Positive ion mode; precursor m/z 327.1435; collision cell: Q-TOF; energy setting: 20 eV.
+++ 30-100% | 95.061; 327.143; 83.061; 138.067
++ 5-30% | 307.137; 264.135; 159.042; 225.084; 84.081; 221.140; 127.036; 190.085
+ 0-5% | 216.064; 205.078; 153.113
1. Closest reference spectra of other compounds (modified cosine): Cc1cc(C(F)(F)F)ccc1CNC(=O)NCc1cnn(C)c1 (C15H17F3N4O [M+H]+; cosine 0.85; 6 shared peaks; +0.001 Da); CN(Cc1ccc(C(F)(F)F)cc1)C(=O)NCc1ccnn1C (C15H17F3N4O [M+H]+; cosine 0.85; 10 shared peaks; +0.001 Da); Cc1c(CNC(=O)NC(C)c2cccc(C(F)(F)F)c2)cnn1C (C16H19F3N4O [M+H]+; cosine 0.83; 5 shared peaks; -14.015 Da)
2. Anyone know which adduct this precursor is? [M+H]+
3. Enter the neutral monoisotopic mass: 326.1354
4. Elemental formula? C15H17F3N4O
5. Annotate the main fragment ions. 138.067 C6H8N3O+; 95.061 C5H7N2+; 83.061 C4H7N2+
6. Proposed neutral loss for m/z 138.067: C9H10F3N
7. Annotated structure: n1(C)cc(CNC(=O)N(C)Cc2ccc(C(F)(F)F)cc2)cn1
